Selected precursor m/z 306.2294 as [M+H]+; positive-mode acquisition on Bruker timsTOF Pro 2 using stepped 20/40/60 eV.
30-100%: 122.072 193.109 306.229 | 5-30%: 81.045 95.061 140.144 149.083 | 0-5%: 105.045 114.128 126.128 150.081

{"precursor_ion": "C16H28N5O+", "formula": "C16H27N5O", "rdbe": "6", "groups": "amide; tertiary amine; piperidine; pyrimidine", "smiles": "CCC1CCCCN1CCNC(=O)c1cc(C)nc(NC)n1", "name": "N-[2-(2-ethylpiperidin-1-yl)ethyl]-6-methyl-2-(methylamino)pyrimidine-4-carboxamide"}
